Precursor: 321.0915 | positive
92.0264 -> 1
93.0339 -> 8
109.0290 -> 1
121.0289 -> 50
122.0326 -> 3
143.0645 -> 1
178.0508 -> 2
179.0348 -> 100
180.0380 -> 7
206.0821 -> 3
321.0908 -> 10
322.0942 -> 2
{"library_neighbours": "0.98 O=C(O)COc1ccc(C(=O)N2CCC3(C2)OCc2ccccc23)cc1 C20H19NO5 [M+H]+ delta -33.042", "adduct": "[M+H]+", "formula": "C15H16N2O4S", "fragments": "179.0348 C9H7O4+, 121.0289 C7H5O2+, 93.0339 C6H5O+", "rdbe": "9", "smiles": "CCN(C(=O)c1ccc(OCC(=O)O)cc1)c1nc(C)cs1", "name": "2-{4-[ethyl(4-methyl-1,3-thiazol-2-yl)carbamoyl]phenoxy}acetic acid", "instrument": "Bruker timsTOF Pro 2", "collision_energy": "20/40/60 eV combined"}
